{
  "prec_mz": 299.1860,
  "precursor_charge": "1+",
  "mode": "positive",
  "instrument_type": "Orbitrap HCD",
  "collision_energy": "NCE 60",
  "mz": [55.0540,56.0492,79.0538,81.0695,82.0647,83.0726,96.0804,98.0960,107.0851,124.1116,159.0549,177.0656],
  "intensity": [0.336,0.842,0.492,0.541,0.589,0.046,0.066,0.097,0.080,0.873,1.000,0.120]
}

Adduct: [M+H]+
Formula: C17H22N4O
Groups: amide; secondary amine; benzene ring; piperidine; pyrazole
Smiles: Cn1nc(C(=O)NC2CC3CCCC(C2)N3)c2ccccc21
